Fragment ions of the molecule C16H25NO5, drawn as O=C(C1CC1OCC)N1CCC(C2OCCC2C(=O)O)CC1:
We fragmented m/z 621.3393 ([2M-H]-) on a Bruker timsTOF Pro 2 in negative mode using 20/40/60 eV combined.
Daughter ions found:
190.1246  17 C12H16NO-
236.1665  4 C14H22NO2-
310.1672  100 C16H24NO5-
Collision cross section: 247.0
